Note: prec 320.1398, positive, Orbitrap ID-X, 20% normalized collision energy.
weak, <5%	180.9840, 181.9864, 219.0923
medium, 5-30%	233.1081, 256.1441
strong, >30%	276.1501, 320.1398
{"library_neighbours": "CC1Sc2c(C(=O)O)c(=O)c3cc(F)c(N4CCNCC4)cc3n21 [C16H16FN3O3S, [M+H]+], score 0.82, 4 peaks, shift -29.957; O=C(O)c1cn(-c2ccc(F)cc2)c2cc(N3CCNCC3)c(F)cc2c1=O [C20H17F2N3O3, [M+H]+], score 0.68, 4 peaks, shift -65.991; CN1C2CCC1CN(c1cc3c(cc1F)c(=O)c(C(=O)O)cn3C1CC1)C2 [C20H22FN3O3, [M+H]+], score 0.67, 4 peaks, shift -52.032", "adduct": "[M+H]+", "neutral_mass": "319.1332", "formula": "C16H18FN3O3", "fragments": "276.1501 C15H19FN3O+; 256.1441 C15H18N3O+; 233.1081 C13H14FN2O+", "neutral_losses": "CO2 (carbon dioxide) to 276.1501", "class": "Quinolines and derivatives / Quinoline carboxylic acids", "name": "norfloxacin", "smiles": "CCn1cc(C(=O)O)c(=O)c2cc(F)c(N3CCNCC3)cc21"}
